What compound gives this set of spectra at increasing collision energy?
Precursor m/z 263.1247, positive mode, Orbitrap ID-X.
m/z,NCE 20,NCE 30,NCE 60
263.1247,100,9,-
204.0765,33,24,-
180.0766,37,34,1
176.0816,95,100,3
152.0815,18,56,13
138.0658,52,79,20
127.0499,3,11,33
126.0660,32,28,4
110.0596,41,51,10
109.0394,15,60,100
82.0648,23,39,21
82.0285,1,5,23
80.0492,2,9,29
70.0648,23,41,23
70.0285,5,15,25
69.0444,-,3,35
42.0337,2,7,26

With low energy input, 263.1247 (C11H15N6O2+) is the prominent product ion; with high energy input, 109.0394 (C5H5N2O+) is.
Which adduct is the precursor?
[M+H]+
Determine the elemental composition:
C11H14N6O2
Inferred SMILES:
n1ncc(C2(O)CN(c3nccc(OC)n3)C2)n1C
